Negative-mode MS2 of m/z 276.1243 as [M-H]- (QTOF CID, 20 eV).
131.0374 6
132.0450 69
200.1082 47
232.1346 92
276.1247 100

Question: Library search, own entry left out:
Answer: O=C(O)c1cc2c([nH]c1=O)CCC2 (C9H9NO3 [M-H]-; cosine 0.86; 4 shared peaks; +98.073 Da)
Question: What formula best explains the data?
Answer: C15H19NO4
Question: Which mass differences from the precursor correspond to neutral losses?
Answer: CO2 (carbon dioxide) to 232.1346
Question: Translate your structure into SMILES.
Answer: COCc1ccccc1C(=O)N1CCCC(C(=O)O)C1
